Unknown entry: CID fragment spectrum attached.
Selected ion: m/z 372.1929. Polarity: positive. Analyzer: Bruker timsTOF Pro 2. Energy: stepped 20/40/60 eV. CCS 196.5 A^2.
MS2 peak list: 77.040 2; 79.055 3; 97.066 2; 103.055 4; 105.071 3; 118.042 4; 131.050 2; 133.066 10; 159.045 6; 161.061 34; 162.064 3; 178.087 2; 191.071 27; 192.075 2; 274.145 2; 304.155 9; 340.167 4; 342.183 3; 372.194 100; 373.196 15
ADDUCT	[M+H]+
NEUTRAL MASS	371.1845
PRECURSOR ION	C20H26N3O4+
FRAGMENTS	304.155 C17H22NO4+; 191.071 C11H11O3+; 161.061 C10H9O2+; 159.045 C10H7O2+; 133.066 C9H9O+
FORMULA	C20H25N3O4
RDBE	10
GROUPS	amide, alcohol, methoxy, benzene ring, imidazole
SMILES	COC1(c2cccc(C(=O)NC3CC(Cn4ccnc4)CC3O)c2)COC1
